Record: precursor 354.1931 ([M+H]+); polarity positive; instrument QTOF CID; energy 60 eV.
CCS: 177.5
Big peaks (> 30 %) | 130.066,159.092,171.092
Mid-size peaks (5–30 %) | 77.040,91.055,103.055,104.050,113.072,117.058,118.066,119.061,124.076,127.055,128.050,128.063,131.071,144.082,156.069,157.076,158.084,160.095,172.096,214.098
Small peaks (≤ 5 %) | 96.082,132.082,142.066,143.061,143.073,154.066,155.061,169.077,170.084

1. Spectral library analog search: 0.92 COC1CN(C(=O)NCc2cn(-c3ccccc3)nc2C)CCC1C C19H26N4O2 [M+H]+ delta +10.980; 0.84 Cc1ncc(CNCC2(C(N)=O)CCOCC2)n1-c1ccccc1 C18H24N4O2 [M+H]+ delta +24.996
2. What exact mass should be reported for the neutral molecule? 353.1852
3. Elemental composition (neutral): C19H23N5O2
4. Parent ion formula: C19H24N5O2+
5. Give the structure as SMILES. Cc1nn(-c2ccccc2)cc1CNC(=O)N1CCC2(CNC(=O)C2)C1
